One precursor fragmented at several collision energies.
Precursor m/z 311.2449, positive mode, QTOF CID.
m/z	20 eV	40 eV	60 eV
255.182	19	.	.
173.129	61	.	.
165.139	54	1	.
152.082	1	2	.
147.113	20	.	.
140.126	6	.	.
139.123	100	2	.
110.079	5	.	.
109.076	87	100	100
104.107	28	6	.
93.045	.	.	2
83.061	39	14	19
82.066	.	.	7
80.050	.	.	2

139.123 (C8H15N2+) rules the low-energy spectrum, and 109.076 (C6H9N2+) rules the high-energy one.
- Which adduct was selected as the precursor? [M+H]+
- Main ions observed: 255.182 C12H23N4O2+; 173.129 C8H17N2O2+; 165.139 C10H17N2+; 147.113 C6H15N2O2+; 139.123 C8H15N2+; 109.076 C6H9N2+; 104.107 C5H14NO+; 83.061 C4H7N2+
- Determine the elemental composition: C16H30N4O2
- Structure, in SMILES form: Cc1nn(C(C)(C)C)cc1C(C)NC(=O)NC(CO)C(C)C
